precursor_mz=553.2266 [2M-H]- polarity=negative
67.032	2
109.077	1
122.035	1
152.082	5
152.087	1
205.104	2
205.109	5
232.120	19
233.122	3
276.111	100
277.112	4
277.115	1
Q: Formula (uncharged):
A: C12H15N5O3
Q: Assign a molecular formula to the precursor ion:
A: C24H29N10O6-
Q: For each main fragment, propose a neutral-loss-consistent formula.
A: 276.111 C12H14N5O3-; 232.120 C11H14N5O-; 152.082 C7H10N3O-
Q: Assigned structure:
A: CCCn1nccc1C(=O)Nc1cnn(CC(=O)O)c1
Q: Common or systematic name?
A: 2-[4-(1-propyl-1H-pyrazole-5-amido)-1H-pyrazol-1-yl]acetic acid
Q: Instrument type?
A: Bruker timsTOF Pro 2
Q: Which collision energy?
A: 20/40/60 eV combined
Q: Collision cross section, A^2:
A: 231.9
